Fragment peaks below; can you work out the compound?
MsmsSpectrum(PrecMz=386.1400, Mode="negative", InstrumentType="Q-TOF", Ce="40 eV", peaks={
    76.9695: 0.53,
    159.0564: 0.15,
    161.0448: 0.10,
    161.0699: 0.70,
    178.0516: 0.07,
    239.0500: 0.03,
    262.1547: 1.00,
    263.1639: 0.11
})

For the [M+HCOO]- case the neutral comes to 386.1400 - 44.9982 = 341.1418 Da.
Within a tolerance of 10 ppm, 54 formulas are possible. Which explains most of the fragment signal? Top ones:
C16H19N7S -1.4 ppm, 99%
C15H23N3O4S +2.6 ppm, 100%
C13H20FN7OS -4.7 ppm, 100%
C15H24ClN5S -6.7 ppm, 100%
Fragment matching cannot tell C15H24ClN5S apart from C15H23N3O4S; the correct formula is C15H23N3O4S (+2.6 ppm, RDBE 6).
Proposed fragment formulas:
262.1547 C14H20N3O2-, loss of C2H4O4S
159.0564 C9H7N2O-, loss of C7H17NO5S
76.9695 CHO2S-, loss of C15H23N3O4
Cleavage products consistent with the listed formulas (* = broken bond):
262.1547 *N(C)c1cccc(CNC(=O)NC2(C)CCOC2)c1
159.0564 *C(=O)NCc1cccc(N(*)C)c1
76.9695 *S(C)(=O)=O
All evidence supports C15H23N3O4S with the connectivity c1(CNC(=O)NC2(C)CCOC2)cccc(N(C)S(C)(=O)=O)c1.
